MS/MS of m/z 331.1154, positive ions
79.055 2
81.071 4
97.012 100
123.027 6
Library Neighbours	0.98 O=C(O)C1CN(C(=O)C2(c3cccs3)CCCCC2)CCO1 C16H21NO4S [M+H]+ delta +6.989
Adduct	[M+H]+
Candidate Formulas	C14H22N2O3S2 (+2.8 ppm), C13H18N2O8 (+5.5 ppm), C12H24Cl2N2O4 (-9.7 ppm); 69 CHNOPSFCl formulas within 10 ppm
Formula	C14H22N2O3S2
Smiles	CS(=O)(=O)NCCNC(=O)C1(c2cccs2)CCCCC1
Name	N-(2-methanesulfonamidoethyl)-1-(thiophen-2-yl)cyclohexane-1-carboxamide
Instrument	Bruker timsTOF Pro 2
Collision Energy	60 eV
Ccs	173.4
